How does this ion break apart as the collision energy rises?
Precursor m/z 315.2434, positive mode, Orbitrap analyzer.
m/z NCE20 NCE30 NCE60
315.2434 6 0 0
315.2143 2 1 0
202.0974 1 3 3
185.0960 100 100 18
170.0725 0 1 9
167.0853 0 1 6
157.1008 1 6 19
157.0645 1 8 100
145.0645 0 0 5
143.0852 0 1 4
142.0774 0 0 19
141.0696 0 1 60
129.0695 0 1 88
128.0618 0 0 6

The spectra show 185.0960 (C13H13O+) as the strongest signal at low energy, with 157.0645 (C11H9O+) taking its place at high energy.
Adduct	[M+H]+
Formula	C20H30N2O
Smiles	CCOc1ccc2ccccc2c1CNCCCN(CC)CC
Name	N-[3-(diethylamino)propyl]-N-[(2-ethoxy-1-naphthyl)methyl]amine
